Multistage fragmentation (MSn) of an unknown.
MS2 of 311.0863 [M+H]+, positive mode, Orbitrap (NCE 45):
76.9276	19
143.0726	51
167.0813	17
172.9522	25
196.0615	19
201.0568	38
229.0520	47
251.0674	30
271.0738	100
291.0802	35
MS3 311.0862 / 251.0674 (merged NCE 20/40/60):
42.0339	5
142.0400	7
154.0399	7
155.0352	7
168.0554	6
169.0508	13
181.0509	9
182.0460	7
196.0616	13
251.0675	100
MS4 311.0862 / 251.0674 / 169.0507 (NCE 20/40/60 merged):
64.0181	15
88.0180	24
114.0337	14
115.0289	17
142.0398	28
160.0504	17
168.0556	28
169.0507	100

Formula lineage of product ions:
C12H10F3N6O+, minus F3H3 gives C12H7N6O+
FORMULA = C12H9F3N6O
SMILES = Cn1cc(NC(=O)c2ccc3nncn3c2)c(C(F)(F)F)n1
